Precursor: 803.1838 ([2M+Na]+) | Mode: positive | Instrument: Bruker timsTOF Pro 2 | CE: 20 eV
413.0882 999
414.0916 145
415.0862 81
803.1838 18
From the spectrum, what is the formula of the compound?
C19H19ClN2O5
IHD?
11
